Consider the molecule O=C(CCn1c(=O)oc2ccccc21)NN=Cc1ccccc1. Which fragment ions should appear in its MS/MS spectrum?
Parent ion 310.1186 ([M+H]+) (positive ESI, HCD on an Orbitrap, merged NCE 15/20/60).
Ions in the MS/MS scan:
abundant (above 30% of base peak): 190.0498 [C10H8NO3+]	148.0389 [C8H6NO2+]	55.0176 [C3H3O+] | less abundant (5-30%): 310.1182 [C17H16N3O3+]	95.0486	104.0490 [C7H6N+]	175.0865 [C10H11N2O+]	105.0442	77.0382 [C6H5+]	136.0389 [C7H6NO2+] | low abundance (below 5%): 121.0757 [C7H9N2+]	53.0382
